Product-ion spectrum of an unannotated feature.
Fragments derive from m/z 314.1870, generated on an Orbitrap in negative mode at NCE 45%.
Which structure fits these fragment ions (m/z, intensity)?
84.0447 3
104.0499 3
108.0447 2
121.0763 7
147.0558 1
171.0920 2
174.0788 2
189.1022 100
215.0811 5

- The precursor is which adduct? [M-H]-
- Monoisotopic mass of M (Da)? 315.1947
- Top-ranked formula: C18H25N3O2
- Common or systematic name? N-(5-{[(cyclohexylamino)carbonyl]amino}-2-methylphenyl)cyclopropanecarboxamide
- Enter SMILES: Cc1ccc(NC(=O)NC2CCCCC2)cc1NC(=O)C1CC1
